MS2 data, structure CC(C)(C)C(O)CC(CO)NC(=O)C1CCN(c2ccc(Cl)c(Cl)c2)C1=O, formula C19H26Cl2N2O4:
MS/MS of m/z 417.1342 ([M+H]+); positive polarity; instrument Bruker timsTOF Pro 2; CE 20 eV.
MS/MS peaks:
109.1016:40% [C8H13+]
144.1390:4% [C8H18NO+]
255.9933:7% [C11H8Cl2NO2+]
273.0201:100% [C11H11Cl2N2O2+]
274.0178:15%
297.0202:24% [C13H11Cl2N2O2+]
315.0304:20% [C13H13Cl2N2O3+]
381.1144:49% [C19H23Cl2N2O2+]
399.1252:87% [C19H25Cl2N2O3+]
417.1360:19% [C19H27Cl2N2O4+]
Collision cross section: 206.1
